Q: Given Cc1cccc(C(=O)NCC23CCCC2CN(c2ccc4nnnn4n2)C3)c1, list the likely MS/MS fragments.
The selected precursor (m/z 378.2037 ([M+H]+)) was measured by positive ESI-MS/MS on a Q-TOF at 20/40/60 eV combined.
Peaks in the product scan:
30-100%	91.0554 [C7H7+] 119.0501 [C8H7O+] 322.1921 378.2047 [C20H24N7O+]
5-30%	145.0769 [C9H9N2+] 146.0859 [C9H10N2+] 187.1237 [C12H15N2+] 257.1662 [C16H21N2O+]
Collision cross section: 186.9
